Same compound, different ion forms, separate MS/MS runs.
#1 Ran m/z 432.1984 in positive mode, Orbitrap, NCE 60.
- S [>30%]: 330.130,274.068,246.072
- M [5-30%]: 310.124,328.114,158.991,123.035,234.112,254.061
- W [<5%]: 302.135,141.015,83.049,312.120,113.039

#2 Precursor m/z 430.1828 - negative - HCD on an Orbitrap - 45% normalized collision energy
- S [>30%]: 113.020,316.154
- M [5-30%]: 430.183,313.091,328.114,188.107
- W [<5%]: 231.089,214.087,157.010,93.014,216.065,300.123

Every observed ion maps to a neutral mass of 431.1911 from 432.1984 as [M+H]+; 431.1901 from 430.1828 as [M-H]-.
Q: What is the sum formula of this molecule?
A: C24H27F2NO4
Q: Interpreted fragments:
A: from the [M+H]+ precursor, 330.130 C19H18F2NO2+, 328.114 C19H16F2NO2+, 310.124 C19H17FNO2+, 274.068 C15H10F2NO2+, 246.072 C14H10F2NO+
Q: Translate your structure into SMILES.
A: CC1=C(C(=O)OCC2CCCO2)C(c2ccc(F)c(F)c2)C2=C(CC(C)(C)CC2=O)N1
